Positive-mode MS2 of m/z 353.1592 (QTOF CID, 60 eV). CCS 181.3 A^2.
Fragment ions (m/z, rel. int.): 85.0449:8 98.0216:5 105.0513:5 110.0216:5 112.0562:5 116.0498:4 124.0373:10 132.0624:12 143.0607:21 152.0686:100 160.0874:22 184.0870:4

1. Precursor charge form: [M+H]+
2. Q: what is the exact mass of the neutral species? 352.1511
3. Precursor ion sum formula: C17H20F3N4O+
4. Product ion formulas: 160.0874 C9H10N3+, 152.0686 C6H9F3N+, 143.0607 C9H7N2+
5. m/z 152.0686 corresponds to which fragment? C6H9F3N+
6. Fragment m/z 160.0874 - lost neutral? C8H10F3NO
7. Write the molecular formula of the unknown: C17H19F3N4O
8. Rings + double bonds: 9
9. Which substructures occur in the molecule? amide, aniline nitrogen, benzene ring, piperidine, pyrimidine, trifluoromethyl
10. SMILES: CC(=O)N1CC(Nc2ncnc3cccc(C)c23)CCC1C(F)(F)F
